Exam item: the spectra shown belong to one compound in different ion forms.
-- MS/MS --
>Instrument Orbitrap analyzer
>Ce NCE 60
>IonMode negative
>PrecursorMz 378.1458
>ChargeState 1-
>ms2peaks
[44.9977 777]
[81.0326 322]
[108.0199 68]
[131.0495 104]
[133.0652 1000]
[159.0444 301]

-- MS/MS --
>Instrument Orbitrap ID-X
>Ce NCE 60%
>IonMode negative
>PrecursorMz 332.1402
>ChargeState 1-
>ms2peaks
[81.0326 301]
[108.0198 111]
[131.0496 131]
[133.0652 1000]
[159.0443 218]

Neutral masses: 333.1476 from 378.1458 as [M+HCOO]-, 333.1475 from 332.1402 as [M-H]-.
{"formula": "C20H19N3O2", "fragments": "from the [M-H]- precursor, 131.0496 C9H7O-, 108.0198 C4H2N3O-, 81.0326 C3H3N3-", "smiles": "N(C(=O)C1CCOc2ccccc21)c1cnn(Cc2ccccc2)c1"}
